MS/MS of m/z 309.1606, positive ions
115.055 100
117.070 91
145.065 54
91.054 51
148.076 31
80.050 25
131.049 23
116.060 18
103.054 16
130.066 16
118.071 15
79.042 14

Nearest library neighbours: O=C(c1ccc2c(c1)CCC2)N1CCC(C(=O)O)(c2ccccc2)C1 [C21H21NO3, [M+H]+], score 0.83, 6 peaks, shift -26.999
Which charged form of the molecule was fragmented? [M+H]+
Possible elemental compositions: C19H20N2O2 (+2.7 ppm), C11H24N4O4S (+4.9 ppm), C14H26FO4P (-6.3 ppm), C14H20F4N2O (+7.0 ppm); 26 CHNOPSFCl formulas within 10 ppm
What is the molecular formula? C19H20N2O2
Q: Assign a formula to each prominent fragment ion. 148.076 C9H10NO+, 145.065 C10H9O+, 131.049 C9H7O+, 117.070 C9H9+, 115.055 C9H7+, 103.054 C8H7+, 91.054 C7H7+, 80.050 C5H6N+
Characteristic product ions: 91.054 = benzyl/tropylium
What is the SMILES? O=C(NC1CCOC1c1cccnc1)c1ccc2c(c1)CCC2
MS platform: Bruker timsTOF Pro 2
Energy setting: 60 eV
Collision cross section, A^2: 182.6
